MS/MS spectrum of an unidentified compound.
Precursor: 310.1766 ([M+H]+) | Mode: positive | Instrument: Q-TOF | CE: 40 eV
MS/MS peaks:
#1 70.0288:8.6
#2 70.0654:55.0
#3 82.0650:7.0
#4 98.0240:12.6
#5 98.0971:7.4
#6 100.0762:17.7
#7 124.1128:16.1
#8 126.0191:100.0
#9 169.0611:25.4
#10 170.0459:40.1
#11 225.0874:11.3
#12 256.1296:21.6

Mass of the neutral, [M+H]+ basis: 310.1766 - 1.0073 = 309.1693 Da
My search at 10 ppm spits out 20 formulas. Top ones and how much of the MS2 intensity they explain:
C15H23N3O4 +1.5 ppm, 100%
C13H25F2N3OS +2.2 ppm, 86%
C16H19N7 -2.8 ppm, 57%
C10H24ClN7O2 +4.3 ppm, 96%
C9H24N7O3P +4.8 ppm, 69%
Formula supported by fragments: C15H23N3O4, +1.5 ppm, RDBE 6.
Identify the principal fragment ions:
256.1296 C11H18N3O4+, loss of C4H6
225.0874 C10H13N2O4+, loss of C5H11N
170.0459 C7H8NO4+, loss of C8H16N2
169.0611 C7H9N2O3+, loss of C8H15NO
126.0191 C5H4NO3+, loss of C10H20N2O
124.1128 C8H14N+, loss of C7H10N2O4
100.0762 C5H10NO+, loss of C10H14N2O3; methylene-morpholinium
98.0240 C4H4NO2+, loss of C11H20N2O2
70.0654 C4H8N+, loss of C11H16N2O4
Observed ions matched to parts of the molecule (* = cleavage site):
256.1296 *N(C)CC1CN(C(=O)c2cc(OC)no2)CCO1
225.0874 *CC1CN(C(=O)c2cc(OC)no2)CCO1
126.0191 *C(=O)c1cc(OC)no1
124.1128 *CC(*)CN(C)CC1CC1
The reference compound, COc1cc(C(=O)N2CCOC(CN(C)CC3CC3)C2)on1, has the formula C15H23N3O4.
